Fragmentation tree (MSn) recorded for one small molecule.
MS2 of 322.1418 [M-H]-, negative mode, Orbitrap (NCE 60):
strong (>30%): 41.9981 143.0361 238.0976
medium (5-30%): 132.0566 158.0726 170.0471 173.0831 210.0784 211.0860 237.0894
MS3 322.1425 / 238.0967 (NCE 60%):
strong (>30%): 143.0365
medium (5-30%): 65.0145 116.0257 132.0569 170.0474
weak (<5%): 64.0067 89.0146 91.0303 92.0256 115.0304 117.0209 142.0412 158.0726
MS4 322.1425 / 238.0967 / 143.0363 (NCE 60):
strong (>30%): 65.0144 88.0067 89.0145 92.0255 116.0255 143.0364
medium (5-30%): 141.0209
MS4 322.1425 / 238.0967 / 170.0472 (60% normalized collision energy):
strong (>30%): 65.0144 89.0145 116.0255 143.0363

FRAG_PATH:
C16H16N7O-, minus C4H6NO gives C12H10N6-, minus C5H7N2 gives C7H3N4-
FORMULA: C16H17N7O
SMILES: c12cc(C3CC3)nn1ccnc2Nc1cnn(C2CCNC2=O)c1
